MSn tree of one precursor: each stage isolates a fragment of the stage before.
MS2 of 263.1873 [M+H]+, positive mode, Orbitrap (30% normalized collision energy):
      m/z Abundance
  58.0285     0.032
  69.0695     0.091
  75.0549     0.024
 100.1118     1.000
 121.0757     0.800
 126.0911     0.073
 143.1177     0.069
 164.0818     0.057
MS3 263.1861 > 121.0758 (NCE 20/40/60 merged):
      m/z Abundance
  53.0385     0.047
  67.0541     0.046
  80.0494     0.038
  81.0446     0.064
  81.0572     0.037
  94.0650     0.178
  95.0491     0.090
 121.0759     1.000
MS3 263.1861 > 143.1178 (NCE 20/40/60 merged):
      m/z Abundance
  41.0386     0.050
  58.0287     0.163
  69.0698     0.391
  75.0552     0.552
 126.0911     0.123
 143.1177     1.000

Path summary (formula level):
C14H23N4O+ -(C7H14N2O)-> C7H9N2+
C14H23N4O+ -(C7H8N2)-> C7H15N2O+
1. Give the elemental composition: C14H22N4O
2. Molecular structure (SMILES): CN(C(=O)NC1CCc2cn[nH]c2C1)C1CCCC1
